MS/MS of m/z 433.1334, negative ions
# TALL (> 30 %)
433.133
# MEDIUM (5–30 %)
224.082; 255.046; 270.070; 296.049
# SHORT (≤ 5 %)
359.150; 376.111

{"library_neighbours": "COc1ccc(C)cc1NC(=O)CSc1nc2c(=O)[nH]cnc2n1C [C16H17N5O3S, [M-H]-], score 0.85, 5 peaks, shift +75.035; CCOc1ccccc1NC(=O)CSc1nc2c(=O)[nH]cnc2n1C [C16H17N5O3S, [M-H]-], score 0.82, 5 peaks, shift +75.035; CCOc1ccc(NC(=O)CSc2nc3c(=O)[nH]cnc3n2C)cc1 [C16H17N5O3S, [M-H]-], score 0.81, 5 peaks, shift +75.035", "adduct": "[M-H]-", "candidate_formulas": "C23H22N4O3S (-1.3 ppm), C17H24ClF5N2O3 (+2.6 ppm), C16H24F5N2O4P (+3.0 ppm), C17H33Cl2O6P (+3.4 ppm), C16H29Cl2FN2O6 (+4.6 ppm); 113 CHNOPSFCl formulas within 5 ppm", "formula": "C23H22N4O3S", "fragments": "296.049 C15H10N3O2S-; 270.070 C14H12N3OS-; 224.082 C13H10N3O-", "smiles": "c1ccccc1-c1c[nH]c2c(=O)n(C)c(SCC(=O)NCc3ccccc3OC)nc12", "instrument": "Orbitrap ID-X", "collision_energy": "NCE 20"}
